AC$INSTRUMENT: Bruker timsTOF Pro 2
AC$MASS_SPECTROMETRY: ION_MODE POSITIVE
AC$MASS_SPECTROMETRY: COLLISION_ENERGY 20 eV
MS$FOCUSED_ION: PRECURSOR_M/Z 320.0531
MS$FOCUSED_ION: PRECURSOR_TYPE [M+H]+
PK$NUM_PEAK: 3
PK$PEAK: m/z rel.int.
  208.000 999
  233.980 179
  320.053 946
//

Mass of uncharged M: 319.0449
Which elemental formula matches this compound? C14H13N3O2S2
Structure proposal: c12sc(NC(=O)CC3CCCO3)nc1ccc1scnc12
